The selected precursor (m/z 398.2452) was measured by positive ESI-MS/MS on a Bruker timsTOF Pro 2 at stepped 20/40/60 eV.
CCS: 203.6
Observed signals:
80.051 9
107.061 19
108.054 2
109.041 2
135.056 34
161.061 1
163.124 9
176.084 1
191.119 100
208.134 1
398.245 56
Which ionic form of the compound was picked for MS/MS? [M+H]+
Elemental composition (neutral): C23H31N3O3
Identify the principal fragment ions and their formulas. 191.119 C11H15N2O+, 135.056 C7H7N2O+, 107.061 C6H7N2+
Can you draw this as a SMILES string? COc1cc(OC)cc(C2CCN(C(=O)c3cnn(CC(C)C)c3C3CC3)C2)c1
